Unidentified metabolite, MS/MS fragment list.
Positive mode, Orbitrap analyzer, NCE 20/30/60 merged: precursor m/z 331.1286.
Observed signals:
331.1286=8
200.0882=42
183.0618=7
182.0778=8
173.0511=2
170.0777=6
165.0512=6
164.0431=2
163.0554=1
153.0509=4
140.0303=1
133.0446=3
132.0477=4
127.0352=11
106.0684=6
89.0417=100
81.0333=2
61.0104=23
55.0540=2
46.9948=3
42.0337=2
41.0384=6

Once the [M+H]+ adduct is accounted for, M = 331.1286 - 1.0073 = 330.1213 Da.
Got 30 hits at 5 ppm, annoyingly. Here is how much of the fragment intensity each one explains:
C15H20F2N2O2S -0.1 ppm, 99%
C8H20F2N8S2 -2.2 ppm, 69%
C10H21ClF2N6S +2.5 ppm, 80%
C8H17F3N8OS +4.6 ppm, 90%
Most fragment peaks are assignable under C15H20F2N2O2S, so it is kept (-0.1 ppm, RDBE 6).
Main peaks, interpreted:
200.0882 C10H12F2NO+, loss of C5H9NOS
182.0778 C10H10F2N+, loss of C5H11NO2S
127.0352 C7H5F2+, loss of C8H16N2O2S
89.0417 C4H9S+, loss of C11H12F2N2O2
61.0104 C2H5S+, loss of C13H16F2N2O2
Compound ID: rac-1-[(2R,3S)-2-(3,4-difluorophenyl)oxolan-3-yl]-3-[1-(methylsulfanyl)propan-2-yl]urea; molecular formula C15H20F2N2O2S; SMILES CSCC(C)NC(=O)NC1CCOC1c1ccc(F)c(F)c1
